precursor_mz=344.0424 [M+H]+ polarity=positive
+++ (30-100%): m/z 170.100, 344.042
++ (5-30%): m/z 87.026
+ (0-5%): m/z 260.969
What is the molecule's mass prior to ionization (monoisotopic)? 343.0354. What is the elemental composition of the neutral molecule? C13H18BrN3OS. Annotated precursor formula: C13H19BrN3OS+. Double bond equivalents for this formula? 6. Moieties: tertiary amine, thioether, piperidine, pyrimidine, aryl bromide. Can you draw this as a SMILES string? Brc1cnc(OC2CCN(C3CCSC3)CC2)nc1. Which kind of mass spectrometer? Orbitrap ID-X. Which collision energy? NCE 20%.
